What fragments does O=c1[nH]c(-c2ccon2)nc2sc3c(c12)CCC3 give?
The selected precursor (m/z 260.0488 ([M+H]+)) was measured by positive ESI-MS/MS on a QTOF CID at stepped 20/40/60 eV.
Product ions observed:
- 77.039 | 0.06
- 78.034 | 0.06
- 102.035 | 0.04
- 104.050 | 0.07
- 105.048 | 0.07
- 109.011 | 0.05
- 121.012 | 0.03
- 129.046 | 0.06
- 136.022 | 0.09
- 164.018 | 0.06
- 166.032 | 0.04
- 178.033 | 0.06
- 191.028 | 0.29 "C9H7N2OS+"
- 204.024 | 0.03 "C9H6N3OS+"
- 205.044 | 0.07
- 217.043 | 0.04
- 218.039 | 0.07 "C10H8N3OS+"
- 260.049 | 1.00 "C12H10N3O2S+"
CCS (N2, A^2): 151.6
